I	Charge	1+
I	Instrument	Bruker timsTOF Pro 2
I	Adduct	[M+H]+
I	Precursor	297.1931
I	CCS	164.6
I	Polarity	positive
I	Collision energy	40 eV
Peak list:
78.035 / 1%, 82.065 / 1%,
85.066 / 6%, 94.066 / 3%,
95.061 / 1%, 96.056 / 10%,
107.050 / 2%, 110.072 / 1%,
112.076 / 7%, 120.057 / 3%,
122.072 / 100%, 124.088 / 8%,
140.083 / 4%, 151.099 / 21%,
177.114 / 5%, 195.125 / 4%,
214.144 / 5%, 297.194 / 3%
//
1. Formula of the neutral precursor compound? C14H24N4O3
2. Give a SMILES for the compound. OC(CNC1CCc2ncnn2C1)COCC1CCCO1
3. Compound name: 1-[(oxolan-2-yl)methoxy]-3-({5H,6H,7H,8H-[1,2,4]triazolo[1,5-a]pyridin-6-yl}amino)propan-2-ol
